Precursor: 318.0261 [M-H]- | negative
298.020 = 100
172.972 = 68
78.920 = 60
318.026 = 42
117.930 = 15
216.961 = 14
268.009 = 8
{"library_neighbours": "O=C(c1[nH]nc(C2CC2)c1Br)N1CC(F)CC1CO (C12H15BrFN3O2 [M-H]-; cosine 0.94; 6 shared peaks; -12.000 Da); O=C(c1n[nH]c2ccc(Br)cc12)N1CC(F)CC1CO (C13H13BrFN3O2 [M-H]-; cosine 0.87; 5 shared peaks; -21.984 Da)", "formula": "C11H15BrFN3O2", "fragments": "298.020 C11H13BrN3O2-; 268.009 C10H11BrN3O-; 172.972 C5H6BrN2-; 78.920 Br-", "neutral_losses": "FH (hydrogen fluoride) to 298.020", "diagnostic_ions": "78.920 = bromide", "smiles": "n1[nH]c(C(=O)N2CC(F)CC2CO)c(Br)c1CC", "instrument": "Bruker timsTOF Pro 2", "collision_energy": "20/40/60 eV combined", "ccs": "162.0"}
